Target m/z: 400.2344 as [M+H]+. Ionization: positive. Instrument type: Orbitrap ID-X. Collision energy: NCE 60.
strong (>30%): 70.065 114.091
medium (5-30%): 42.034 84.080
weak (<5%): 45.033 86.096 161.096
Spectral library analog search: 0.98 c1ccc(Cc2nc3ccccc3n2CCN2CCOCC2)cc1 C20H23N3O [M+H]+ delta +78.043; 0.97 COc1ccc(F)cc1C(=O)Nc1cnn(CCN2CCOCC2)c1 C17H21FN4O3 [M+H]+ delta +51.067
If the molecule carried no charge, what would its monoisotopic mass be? 399.2270
What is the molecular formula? C21H29N5O3
What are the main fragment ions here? 114.091 C6H12NO+; 84.080 C5H10N+; 70.065 C4H8N+
Structure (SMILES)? COc1ccc(C2CCCN2C(=O)Nc2cnn(CCN3CCOCC3)c2)cc1
